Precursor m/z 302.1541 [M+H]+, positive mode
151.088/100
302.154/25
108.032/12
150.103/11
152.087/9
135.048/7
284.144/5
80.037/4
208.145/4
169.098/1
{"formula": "C13H23N3O3S", "precursor_ion": "C13H24N3O3S+", "fragments": "284.144 C13H22N3O2S+, 151.088 C8H11N2O+, 150.103 C8H12N3+, 135.048 C5H11O2S+, 108.032 C5H4N2O+", "groups": "amide, sulfone, pyrazole", "smiles": "CCS(=O)(=O)CC(C)NC(=O)c1cc(CC(C)C)n[nH]1", "instrument": "Bruker timsTOF Pro 2", "collision_energy": "stepped 20/40/60 eV", "ccs": "172.2"}
